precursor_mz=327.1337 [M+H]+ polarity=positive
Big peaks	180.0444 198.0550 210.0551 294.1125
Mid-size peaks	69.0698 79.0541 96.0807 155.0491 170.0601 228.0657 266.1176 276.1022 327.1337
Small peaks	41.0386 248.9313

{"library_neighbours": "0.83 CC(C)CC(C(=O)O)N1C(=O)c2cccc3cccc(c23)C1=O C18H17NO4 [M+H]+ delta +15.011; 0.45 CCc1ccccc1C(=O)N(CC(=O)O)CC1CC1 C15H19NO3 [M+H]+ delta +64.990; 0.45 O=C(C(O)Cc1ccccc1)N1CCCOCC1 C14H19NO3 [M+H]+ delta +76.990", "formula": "C18H18N2O4", "smiles": "O=C(CCCCCN1C(=O)c2cccc3cccc(c23)C1=O)NO", "name": "scriptaid", "instrument": "Orbitrap ID-X", "collision_energy": "stepped or merged NCE 15/20/60"}
